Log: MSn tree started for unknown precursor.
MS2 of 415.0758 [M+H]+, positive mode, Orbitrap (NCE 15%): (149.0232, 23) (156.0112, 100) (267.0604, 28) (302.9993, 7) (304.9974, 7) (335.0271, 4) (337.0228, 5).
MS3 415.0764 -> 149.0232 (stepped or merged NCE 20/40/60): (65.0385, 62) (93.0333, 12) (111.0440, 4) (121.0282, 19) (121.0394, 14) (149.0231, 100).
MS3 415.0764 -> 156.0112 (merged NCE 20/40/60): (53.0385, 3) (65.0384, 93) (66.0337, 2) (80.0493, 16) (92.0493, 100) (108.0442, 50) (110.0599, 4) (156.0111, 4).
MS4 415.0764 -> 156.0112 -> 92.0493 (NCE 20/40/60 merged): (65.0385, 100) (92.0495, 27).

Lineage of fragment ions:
C20H16FN2O5S+ -(C12H11FN2O2S)-> C8H5O3+
C20H16FN2O5S+ -(C14H10FNO3)-> C6H6NO2S+ -(O2S)-> C6H6N+
- Which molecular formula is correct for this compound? C20H15FN2O5S
- Predicted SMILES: O=C(O)c1ccccc1C(=O)Nc1ccc(S(=O)(=O)Nc2ccc(F)cc2)cc1
